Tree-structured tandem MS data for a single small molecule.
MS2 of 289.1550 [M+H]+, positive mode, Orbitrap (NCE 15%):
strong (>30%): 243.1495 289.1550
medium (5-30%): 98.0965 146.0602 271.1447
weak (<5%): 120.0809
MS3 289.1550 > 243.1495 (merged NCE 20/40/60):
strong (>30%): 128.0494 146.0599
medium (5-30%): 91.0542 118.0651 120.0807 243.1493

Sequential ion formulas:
C16H21N2O3+ -(CH2O2)-> C15H19N2O+
FORMULA: C16H20N2O3
SMILES: O=C(NC1(C(=O)O)CCCCC1)N1CCc2ccccc21
